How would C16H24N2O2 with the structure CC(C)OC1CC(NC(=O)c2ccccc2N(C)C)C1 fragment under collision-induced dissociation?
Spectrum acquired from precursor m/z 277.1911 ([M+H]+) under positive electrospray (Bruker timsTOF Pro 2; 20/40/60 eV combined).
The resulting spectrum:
77.039 8
79.055 2
91.055 10
93.066 2
103.055 2
104.050 6
105.058 6
118.065 6
120.081 16
148.077 100
277.191 10
